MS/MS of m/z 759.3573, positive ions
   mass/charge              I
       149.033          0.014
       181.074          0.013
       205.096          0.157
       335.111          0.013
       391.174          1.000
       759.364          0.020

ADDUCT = [2M+Na]+
NEUTRAL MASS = 368.1848
FORMULA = C20H24N4O3
SMILES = C(c1c[nH]c2ccccc12)C(NC(=O)c1cc(C)n(C(C)(C)C)n1)C(=O)O
INSTRUMENT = Bruker timsTOF Pro 2
COLLISION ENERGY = stepped 20/40/60 eV
CCS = 275.5
